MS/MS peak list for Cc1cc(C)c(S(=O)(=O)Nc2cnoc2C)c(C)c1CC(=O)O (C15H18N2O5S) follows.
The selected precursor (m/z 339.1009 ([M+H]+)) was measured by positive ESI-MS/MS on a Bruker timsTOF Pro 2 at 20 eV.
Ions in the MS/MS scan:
131.087 (6, C10H11+), 135.081 (11, C9H11O+), 149.097 (14, C10H13O+), 159.081 (13, C11H11O+), 177.092 (100, C11H13O2+), 195.048 (4, C10H11O2S+), 205.098 (8), 293.095 (9, C14H17N2O3S+)
